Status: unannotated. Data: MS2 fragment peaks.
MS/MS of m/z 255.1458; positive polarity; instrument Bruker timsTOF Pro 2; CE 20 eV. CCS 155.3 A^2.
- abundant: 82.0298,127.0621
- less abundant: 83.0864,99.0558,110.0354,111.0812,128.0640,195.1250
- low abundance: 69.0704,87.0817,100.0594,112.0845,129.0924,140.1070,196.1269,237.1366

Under [M+H]+, neutral M equals 255.1458 - 1.0073 = 254.1385 Da.
Searched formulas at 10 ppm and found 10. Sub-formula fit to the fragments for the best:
C8H19FN4O4 -2.0 ppm, 71%
C11H18N4O3 +2.5 ppm, 96%
C9H23N2O4P -4.0 ppm, 66%
C9H15FN8 -7.3 ppm, 72%
m/z 111.0812 -> C7H11O+ (from C11H18N4O3); no match within C9H15FN8.
Result: C11H18N4O3 explains the most MS/MS signal at +2.5 ppm, RDBE 5.
Consistent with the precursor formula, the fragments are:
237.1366 C11H17N4O2+, loss of water (H2O)
195.1250 C9H15N4O+, loss of acetic acid (C2H4O2)
127.0621 C4H7N4O+, loss of C7H12O2
111.0812 C7H11O+, loss of C4H8N4O2
110.0354 C4H4N3O+, loss of C7H15NO2
83.0864 C6H11+, loss of C5H8N4O3
Spectrum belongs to 3-ethyl-3-[(1-methyl-1H-1,2,3-triazol-4-yl)formamido]pentanoic acid (C11H18N4O3); structure given as CCC(CC)(CC(=O)O)NC(=O)c1cn(C)nn1.
